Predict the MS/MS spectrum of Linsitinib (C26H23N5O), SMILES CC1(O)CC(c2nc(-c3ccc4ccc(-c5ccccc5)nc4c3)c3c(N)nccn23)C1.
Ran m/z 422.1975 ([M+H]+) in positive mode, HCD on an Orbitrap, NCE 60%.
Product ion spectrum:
| m/z | rel. int. | ion |
|---|---|---|
| 206.0964 | 4 | C15H12N+ |
| 231.0923 | 4 |  |
| 233.0827 | 3 |  |
| 269.1065 | 4 |  |
| 270.1038 | 3 |  |
| 284.1190 | 4 |  |
| 294.1034 | 12 |  |
| 309.1162 | 4 |  |
| 310.1224 | 19 |  |
| 311.1297 | 70 | C20H15N4+ |
| 337.1416 | 6 |  |
| 364.1556 | 100 | C23H18N5+ |
| 372.1371 | 4 | C25H16N4+ |
| 387.1603 | 4 | C26H19N4+ |
| 388.1562 | 3 | C25H18N5+ |
| 404.1873 | 5 | C26H22N5+ |
